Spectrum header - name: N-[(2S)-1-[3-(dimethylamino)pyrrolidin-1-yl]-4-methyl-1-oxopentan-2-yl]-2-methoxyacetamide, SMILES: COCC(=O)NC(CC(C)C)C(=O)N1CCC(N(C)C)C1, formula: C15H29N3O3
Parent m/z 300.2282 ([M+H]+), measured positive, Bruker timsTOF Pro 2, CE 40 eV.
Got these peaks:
DOMINANT (over 30%) | 158.118 130.123 115.123 98.097 87.092
INTERMEDIATE (5 to 30%) | 102.055 100.113 90.055 86.097 70.066
MINOR (up to 5%) | 113.071 82.066
Ion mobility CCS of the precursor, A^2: 173.8
